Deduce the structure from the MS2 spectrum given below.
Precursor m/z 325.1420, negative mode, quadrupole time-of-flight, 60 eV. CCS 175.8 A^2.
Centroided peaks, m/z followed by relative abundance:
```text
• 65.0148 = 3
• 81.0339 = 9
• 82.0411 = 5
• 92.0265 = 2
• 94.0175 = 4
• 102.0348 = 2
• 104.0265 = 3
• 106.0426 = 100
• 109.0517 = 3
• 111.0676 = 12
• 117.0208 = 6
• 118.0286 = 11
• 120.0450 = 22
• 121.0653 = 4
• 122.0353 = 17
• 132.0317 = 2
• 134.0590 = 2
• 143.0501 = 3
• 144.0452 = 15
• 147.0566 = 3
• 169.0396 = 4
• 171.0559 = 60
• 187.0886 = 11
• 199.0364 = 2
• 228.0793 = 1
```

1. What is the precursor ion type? [M-H]-
2. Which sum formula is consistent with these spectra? C16H18N6O2
3. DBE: 11
4. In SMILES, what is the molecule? COc1ccc(Cn2cc(C(=O)N(C)Cc3nnc[nH]3)cn2)cc1
